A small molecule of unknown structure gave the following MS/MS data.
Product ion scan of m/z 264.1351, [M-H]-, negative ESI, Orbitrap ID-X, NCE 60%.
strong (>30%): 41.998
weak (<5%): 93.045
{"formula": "C13H19N3O3", "smiles": "CC(C)c1ncncc1C(=O)NCC(C)(C)C(=O)O"}
